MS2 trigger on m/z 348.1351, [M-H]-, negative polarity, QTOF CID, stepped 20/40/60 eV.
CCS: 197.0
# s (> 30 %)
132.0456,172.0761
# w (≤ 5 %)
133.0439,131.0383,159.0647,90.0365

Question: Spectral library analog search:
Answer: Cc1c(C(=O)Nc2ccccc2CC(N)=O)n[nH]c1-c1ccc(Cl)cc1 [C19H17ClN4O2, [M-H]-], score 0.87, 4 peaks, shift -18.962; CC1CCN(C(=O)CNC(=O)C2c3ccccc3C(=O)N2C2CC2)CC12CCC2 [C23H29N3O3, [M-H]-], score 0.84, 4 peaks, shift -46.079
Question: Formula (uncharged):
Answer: C20H19N3O3
Question: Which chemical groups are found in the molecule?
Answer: amide; lactam; benzene ring; pyridine; furan
Question: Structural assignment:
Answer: Cc1ccc2oc(C(=O)NC(C)c3ccc4c(c3)CCC(=O)N4)cc2n1
